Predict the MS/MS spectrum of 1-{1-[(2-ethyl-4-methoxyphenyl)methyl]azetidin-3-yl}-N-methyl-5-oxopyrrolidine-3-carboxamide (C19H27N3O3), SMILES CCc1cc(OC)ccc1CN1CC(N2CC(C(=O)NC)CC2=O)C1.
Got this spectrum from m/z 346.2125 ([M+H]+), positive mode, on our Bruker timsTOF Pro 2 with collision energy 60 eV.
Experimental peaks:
>30%: 91.054 [C7H7+], 117.070 [C9H9+], 119.086 [C9H11+], 134.073 [C7H8N3+], 149.097 [C10H13O+] | 5-30%: 115.055 [C9H7+], 103.055 [C8H7+], 104.062 [C8H8+], 119.049 [C8H7O+], 93.070 [C7H9+], 77.039 [C6H5+], 133.065 [C9H9O+]
CCS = 188.2
